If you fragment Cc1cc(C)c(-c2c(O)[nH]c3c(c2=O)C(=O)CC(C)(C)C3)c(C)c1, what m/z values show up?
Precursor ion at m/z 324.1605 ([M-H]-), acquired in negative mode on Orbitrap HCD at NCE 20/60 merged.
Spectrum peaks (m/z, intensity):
157.102 4
159.081 30
198.128 4 C14H16N-
264.139 10 C18H18NO-
280.171 59 C19H22NO-
308.129 6 C19H18NO3-
324.160 100 C20H22NO3-
